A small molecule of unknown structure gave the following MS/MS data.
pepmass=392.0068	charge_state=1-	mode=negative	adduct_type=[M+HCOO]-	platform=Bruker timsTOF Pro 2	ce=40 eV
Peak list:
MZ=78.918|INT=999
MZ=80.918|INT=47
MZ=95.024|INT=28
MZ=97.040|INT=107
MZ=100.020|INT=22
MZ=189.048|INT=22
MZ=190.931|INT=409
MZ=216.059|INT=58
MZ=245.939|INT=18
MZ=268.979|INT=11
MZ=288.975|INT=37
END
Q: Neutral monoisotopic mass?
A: 347.0081
Q: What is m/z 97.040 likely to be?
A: C4H5N2O-
Q: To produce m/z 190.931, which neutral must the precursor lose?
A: C7H11N3O4
Q: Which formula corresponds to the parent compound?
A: C12H12BrF2N3O2
Q: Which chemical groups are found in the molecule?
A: amide, urea, benzene ring, aryl fluoride, aryl bromide
Q: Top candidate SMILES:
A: CNC(=O)NC1CN(C(=O)c2cc(F)cc(Br)c2F)C1
